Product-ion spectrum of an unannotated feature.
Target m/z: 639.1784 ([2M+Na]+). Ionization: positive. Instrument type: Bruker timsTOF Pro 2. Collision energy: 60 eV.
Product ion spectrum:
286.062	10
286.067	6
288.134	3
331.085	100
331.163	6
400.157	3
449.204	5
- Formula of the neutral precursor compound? C13H16N4O3S
- Identify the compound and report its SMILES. Cc1nc(-c2cc(C(=O)NCC(O)C(N)=O)n(C)c2)cs1
